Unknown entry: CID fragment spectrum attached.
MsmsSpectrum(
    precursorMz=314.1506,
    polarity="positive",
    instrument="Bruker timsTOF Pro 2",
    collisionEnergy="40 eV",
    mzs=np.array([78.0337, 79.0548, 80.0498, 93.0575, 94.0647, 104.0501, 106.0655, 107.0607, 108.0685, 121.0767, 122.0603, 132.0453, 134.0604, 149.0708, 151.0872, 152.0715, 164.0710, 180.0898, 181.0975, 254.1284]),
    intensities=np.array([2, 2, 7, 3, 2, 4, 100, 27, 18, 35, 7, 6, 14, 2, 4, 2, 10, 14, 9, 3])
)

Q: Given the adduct [M+H]+, what is the neutral mass? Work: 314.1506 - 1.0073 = 313.1433 Da.
35 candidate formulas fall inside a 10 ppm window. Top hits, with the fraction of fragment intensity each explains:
C14H20FN3O4 -1.5 ppm, 100%
C17H19N3O3 +2.2 ppm, 100%
C12H20ClN7O +4.9 ppm, 100%
C11H20N7O2P +5.5 ppm, 100%
C10H16FN9O2 +7.1 ppm, 100%
Rather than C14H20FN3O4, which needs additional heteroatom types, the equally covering C17H19N3O3 is selected (+2.2 ppm, RDBE 10).
Observed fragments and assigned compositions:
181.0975 C9H13N2O2+, loss of C8H7NO
180.0898 C9H12N2O2+, loss of C8H8NO
164.0710 C9H10NO2+, loss of C8H10N2O
134.0604 C8H8NO+, loss of C9H12N2O2
121.0767 C7H9N2+, loss of C10H11NO3
108.0685 C6H8N2+, loss of C11H12NO3
107.0607 C6H7N2+, loss of C11H13NO3
106.0655 C7H8N+, loss of C10H12N2O3
80.0498 C5H6N+, loss of C12H14N2O3
Assign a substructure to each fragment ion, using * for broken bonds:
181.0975 *NC(CC(=O)OC)c1ccncc1
180.0898 *NC(CC(=O)OC)c1ccncc1
164.0710 *C(CC(=O)OC)c1ccncc1
134.0604 *C(=O)CCc1ccncc1
Our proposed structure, COC(=O)CC(NC(=O)CCc1ccncc1)c1ccncc1, matches the formula C17H19N3O3.
